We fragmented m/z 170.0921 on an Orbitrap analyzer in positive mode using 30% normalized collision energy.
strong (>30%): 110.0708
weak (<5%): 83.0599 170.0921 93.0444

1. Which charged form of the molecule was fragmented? [M+H]+
2. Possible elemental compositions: C7H11N3O2 (-1.8 ppm)
3. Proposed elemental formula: C7H11N3O2
4. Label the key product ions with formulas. 110.0708 C5H8N3+, 93.0444 C5H5N2+, 83.0599 C4H7N2+
5. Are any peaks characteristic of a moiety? 110.0708 = histidine immonium
6. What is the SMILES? COC(=O)C(N)Cc1cnc[nH]1
7. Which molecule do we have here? Histidine methyl ester
